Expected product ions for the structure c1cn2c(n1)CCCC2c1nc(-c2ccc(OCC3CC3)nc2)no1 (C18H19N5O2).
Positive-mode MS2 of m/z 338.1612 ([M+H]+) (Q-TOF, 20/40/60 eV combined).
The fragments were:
strong: [121.077 [C7H9N2+], 136.051 [C6H6N3O+], 338.162 [C18H20N5O2+]]
medium: [81.045 [C4H5N2+], 106.053 [C6H6N2+], 107.061 [C6H7N2+], 118.040 [C6H4N3+], 119.061 [C7H7N2+], 149.071, 284.114 [C14H14N5O2+]]
weak: [175.123, 190.097 [C10H12N3O+], 203.118]
